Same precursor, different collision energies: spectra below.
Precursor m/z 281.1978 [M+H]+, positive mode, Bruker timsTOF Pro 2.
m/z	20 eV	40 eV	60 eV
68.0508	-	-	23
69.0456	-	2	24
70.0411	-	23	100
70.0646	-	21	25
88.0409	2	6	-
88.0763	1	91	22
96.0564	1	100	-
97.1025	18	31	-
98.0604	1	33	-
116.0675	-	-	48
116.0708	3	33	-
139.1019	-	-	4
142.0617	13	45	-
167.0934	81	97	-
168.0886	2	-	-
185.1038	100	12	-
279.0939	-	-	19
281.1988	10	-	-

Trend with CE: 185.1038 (C7H13N4O2+) dominant early, 70.0411 (C2H4N3+) dominant late.
fragments: 185.1038 C7H13N4O2+; 167.0934 C7H11N4O+; 116.0708 C5H10NO2+; 98.0604 C5H8NO+; 97.1025 C7H13+; 96.0564 C4H6N3+; 88.0763 C4H10NO+; 70.0646 C4H8N+
formula: C14H24N4O2
smiles: CC1CCCCC1OCCNC(=O)C(C)n1cncn1
name: N-{2-[(2-methylcyclohexyl)oxy]ethyl}-2-(1H-1,2,4-triazol-1-yl)propanamide
